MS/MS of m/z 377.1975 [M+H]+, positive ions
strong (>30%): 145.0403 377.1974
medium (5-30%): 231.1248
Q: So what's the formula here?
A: C22H24N4O2
Q: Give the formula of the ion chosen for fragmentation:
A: C22H25N4O2+
Q: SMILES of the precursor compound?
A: O=C(CCCc1ccccc1)N1CCN(C(=O)c2ccc3[nH]cnc3c2)CC1
Q: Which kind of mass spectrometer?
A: Bruker timsTOF Pro 2
Q: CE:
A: 20 eV
Q: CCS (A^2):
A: 187.2
